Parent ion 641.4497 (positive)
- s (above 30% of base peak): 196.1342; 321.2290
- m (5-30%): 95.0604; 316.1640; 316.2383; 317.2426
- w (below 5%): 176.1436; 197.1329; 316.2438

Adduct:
[2M+H]+
Based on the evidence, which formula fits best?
C17H28N4O2
Annotated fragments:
321.2290 C17H29N4O2+; 196.1342 C11H18NO2+; 95.0604 C5H7N2+
In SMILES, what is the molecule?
CN(Cc1cnn(C)c1)C(=O)C1CCCN1C(=O)CC(C)(C)C
Instrument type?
Bruker timsTOF Pro 2
Which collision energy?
20 eV
CCS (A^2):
255.5
